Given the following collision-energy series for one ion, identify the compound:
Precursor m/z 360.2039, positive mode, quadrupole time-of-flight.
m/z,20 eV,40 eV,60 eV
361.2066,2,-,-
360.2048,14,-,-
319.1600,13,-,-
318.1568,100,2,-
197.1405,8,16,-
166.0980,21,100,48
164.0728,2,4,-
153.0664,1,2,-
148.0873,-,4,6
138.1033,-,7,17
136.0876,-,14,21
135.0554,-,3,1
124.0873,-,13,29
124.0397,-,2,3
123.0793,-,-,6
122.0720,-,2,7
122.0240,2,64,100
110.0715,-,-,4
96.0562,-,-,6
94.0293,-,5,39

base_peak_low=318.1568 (C15H20N5O3+); base_peak_high=122.0240 (C6H4NO2+)
{"adduct": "[M+H]+", "formula": "C18H25N5O3", "smiles": "Cc1n[nH]c(C2CCOC2CN(C)C(=O)c2cccnc2OC(C)C)n1"}
